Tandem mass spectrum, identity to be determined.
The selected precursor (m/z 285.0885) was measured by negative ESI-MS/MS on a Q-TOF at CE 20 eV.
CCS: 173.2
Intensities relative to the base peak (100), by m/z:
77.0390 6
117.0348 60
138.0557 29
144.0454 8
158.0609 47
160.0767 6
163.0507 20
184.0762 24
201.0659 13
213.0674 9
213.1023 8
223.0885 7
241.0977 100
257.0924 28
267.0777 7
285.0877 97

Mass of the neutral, [M-H]- basis: 285.0885 + 1.0073 = 286.0958 Da
Accurate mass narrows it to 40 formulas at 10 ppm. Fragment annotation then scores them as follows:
C8H14N8O2S -0.9 ppm, 96%
C15H14N2O4 +1.5 ppm, 100%
C10H15ClN6O2 +4.5 ppm, 90%
C9H15N6O3P +5.1 ppm, 100%
C8H11FN8O3 +6.9 ppm, 100%
Parsimony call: C15H14N2O4 (+1.5 ppm, RDBE 10) beats C9H15N6O3P, which covers the fragments equally but needs more heteroatom kinds.
Formulas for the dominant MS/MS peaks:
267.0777 C15H11N2O3-, loss of water (H2O)
257.0924 C14H13N2O3-, loss of carbon monoxide (CO)
241.0977 C14H13N2O2-, loss of carbon dioxide (CO2)
223.0885 C14H11N2O-, loss of CH2O3
213.1023 C13H13N2O-, loss of C2O3
213.0674 C12H9N2O2-, loss of C3H4O2
201.0659 C11H9N2O2-, loss of C4H4O2
163.0507 C8H7N2O2-, loss of C7H6O2
144.0454 C9H6NO-, loss of C6H7NO3
Fragment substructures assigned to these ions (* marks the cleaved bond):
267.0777 *C(=O)CN(C(=O)c1coc(-c2ccccc2)n1)C1CC1
241.0977 *CN(C(=O)c1coc(-c2ccccc2)n1)C1CC1
201.0659 *CN(*)C(=O)c1coc(-c2ccccc2)n1
163.0507 *CN(C(=O)c1coc(*)n1)C1CC1
The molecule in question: 2-[N-cyclopropyl-1-(2-phenyl-1,3-oxazol-4-yl)formamido]acetic acid (C15H14N2O4), SMILES O=C(O)CN(C(=O)c1coc(-c2ccccc2)n1)C1CC1.
